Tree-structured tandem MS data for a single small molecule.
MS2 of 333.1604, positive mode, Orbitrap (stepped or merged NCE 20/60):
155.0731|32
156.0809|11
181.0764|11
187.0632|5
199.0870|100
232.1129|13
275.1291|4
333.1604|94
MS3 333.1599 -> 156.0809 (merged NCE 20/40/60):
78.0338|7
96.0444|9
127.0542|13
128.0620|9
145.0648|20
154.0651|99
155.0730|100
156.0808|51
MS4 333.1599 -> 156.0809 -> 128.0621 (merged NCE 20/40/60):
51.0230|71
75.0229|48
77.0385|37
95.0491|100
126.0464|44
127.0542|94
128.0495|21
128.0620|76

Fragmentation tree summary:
C21H21N2O2+ -(C10H11NO2)-> C11H10N+ -(CH2N)-> C10H8+
Precursor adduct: [M+H]+. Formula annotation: C21H20N2O2. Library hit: ROCK inhibitor-2. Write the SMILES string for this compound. COc1cccc(C(C)NC(=O)c2ccc(-c3ccncc3)cc2)c1.
